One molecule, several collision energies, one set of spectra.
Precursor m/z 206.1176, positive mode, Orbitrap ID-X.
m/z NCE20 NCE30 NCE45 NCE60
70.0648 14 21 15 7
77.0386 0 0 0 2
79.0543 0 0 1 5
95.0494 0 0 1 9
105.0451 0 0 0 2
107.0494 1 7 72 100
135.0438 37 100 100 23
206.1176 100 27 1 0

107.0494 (C7H7O+) becomes the base peak at high energy, while 206.1176 (C12H16NO2+) holds that role at low energy.
adduct	[M+H]+
formula	C12H15NO2
smiles	O=C(O)c1ccc(CN2CCCC2)cc1
